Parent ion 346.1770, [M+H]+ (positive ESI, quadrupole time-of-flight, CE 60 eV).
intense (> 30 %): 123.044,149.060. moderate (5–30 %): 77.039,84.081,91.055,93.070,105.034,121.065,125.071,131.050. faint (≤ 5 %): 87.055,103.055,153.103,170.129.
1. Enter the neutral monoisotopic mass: 345.1689
2. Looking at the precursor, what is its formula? C18H24N3O4+
3. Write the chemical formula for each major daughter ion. 149.060 C9H9O2+; 123.044 C7H7O2+; 121.065 C8H9O+; 84.081 C5H10N+; 77.039 C6H5+
4. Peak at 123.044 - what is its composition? C7H7O2+
5. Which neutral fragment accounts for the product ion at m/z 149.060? C9H15N3O2
6. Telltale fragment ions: 91.055 = benzyl/tropylium, 84.081 = tetrahydropyridinium (piperidine type), 77.039 = phenyl
7. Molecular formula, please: C18H23N3O4
8. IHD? 9
9. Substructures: amide, urea, benzene ring, piperidine
10. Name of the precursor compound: 1-{1-[2-(2,3-dihydro-1,4-benzodioxin-6-yl)acetyl]piperidin-4-yl}imidazolidin-2-one
11. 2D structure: O=C(Cc1ccc2c(c1)OCCO2)N1CCC(N2CCNC2=O)CC1
